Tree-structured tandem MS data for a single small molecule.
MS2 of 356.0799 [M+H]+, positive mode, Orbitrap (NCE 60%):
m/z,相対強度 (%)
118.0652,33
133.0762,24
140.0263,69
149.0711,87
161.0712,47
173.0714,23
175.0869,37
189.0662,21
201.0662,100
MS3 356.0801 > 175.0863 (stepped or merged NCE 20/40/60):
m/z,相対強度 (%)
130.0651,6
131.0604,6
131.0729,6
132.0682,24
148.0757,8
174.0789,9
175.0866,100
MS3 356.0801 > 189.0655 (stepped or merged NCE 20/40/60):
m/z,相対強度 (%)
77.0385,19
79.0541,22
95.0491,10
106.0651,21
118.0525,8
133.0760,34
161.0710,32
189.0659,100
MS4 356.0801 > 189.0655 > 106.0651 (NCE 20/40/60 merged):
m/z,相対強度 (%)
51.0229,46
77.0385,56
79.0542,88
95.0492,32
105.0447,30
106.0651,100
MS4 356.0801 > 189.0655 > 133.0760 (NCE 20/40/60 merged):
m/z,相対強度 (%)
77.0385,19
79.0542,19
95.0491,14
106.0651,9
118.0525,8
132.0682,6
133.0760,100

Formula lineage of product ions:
C18H15ClN3O3+ -(C8H4ClNO2)-> C10H11N2O+
C18H15ClN3O3+ -(C8H6ClNO)-> C10H9N2O2+ -(C3HNO2)-> C7H8N+
C18H15ClN3O3+ -(C8H6ClNO)-> C10H9N2O2+ -(C2O2)-> C8H9N2+
FORMULA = C18H14ClN3O3
SMILES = Cc1cc(C)c2c3c(oc2n1)C(=O)N(c1cccc(Cl)c1)CC(=O)N3
